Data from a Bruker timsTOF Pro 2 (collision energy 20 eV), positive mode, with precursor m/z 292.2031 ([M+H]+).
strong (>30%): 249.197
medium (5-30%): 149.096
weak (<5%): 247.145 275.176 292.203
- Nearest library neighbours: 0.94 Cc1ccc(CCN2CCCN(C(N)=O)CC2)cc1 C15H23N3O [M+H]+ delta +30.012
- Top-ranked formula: C16H25N3O2
- Assign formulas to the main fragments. 249.197 C15H25N2O+; 149.096 C10H13O+
- Resolved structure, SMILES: CCCOc1cccc(CN2CCCN(C(N)=O)CC2)c1
